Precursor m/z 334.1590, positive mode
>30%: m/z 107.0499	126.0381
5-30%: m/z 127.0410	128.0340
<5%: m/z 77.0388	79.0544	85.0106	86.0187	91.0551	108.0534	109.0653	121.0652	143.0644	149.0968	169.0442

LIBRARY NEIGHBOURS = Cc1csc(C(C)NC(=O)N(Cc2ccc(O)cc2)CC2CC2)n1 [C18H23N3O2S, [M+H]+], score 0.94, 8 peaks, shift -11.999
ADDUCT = [M+H]+
CANDIDATE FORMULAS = C17H23N3O2S (+1.9 ppm), C11H26Cl2FN5O (+5.6 ppm), C14H25Cl2N5 (+9.1 ppm), C15H22F3N3S (+9.2 ppm); 47 CHNOPSFCl formulas within 10 ppm
FORMULA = C17H23N3O2S
SMILES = Cc1nc(CNC(=O)NCc2ccccc2OC(C)C)sc1C
INSTRUMENT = Bruker timsTOF Pro 2
COLLISION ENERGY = 40 eV
CCS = 181.0
